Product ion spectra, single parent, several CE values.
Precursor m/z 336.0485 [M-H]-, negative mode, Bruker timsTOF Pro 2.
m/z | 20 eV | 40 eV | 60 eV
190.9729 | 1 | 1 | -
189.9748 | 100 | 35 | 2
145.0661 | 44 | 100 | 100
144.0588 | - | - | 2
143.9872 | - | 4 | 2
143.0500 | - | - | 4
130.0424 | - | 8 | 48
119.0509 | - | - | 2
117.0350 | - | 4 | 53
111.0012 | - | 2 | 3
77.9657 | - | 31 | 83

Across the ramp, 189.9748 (C4H4N3O2S2-) is the base peak at the low end and 145.0661 (C10H9O-) at the high end.
1. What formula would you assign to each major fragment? 189.9748 C4H4N3O2S2-; 145.0661 C10H9O-; 117.0350 C8H5O-; 77.9657 NO2S-
2. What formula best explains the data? C14H15N3O3S2
3. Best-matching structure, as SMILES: Oc1ccc(C2=CCN(c3ncc(S(N)(=O)=O)s3)CC2)cc1
